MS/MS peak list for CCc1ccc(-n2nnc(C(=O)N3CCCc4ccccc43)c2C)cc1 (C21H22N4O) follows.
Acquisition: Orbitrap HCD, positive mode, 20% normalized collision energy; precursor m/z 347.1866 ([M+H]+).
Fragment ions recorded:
Strong [above 30% of base peak]: [146.0964]
Medium [5-30%]: [160.0757 [C10H10NO+] / 186.0915 / 188.1070 / 291.1859 / 319.1804 / 347.1863 [C21H23N4O+]]
Weak [below 5%]: [132.0808 [C9H10N+] / 133.0887 [C9H11N+] / 158.0965]
